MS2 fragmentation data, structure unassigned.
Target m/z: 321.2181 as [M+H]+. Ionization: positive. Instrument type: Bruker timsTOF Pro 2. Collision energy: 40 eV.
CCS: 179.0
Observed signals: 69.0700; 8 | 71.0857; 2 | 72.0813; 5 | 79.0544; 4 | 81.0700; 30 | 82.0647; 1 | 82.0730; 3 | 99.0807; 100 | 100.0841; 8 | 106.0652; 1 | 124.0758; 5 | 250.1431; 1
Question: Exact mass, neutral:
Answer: 320.2100
Question: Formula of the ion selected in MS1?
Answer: C18H29N2O3+
Question: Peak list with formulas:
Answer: 99.0807 C6H11O+, 81.0700 C6H9+, 69.0700 C5H9+
Question: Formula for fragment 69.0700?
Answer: C5H9+
Question: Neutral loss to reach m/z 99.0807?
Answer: C12H18N2O2
Question: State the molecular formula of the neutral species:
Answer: C18H28N2O3
Question: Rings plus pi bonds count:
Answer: 6
Question: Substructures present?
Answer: amide, tertiary amine, pyrrolidine, furan
Question: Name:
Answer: 4-methyl-N-[2-(5-methylfuran-2-yl)-2-(pyrrolidin-1-yl)ethyl]oxane-4-carboxamide
Question: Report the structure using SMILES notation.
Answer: Cc1ccc(C(CNC(=O)C2(C)CCOCC2)N2CCCC2)o1
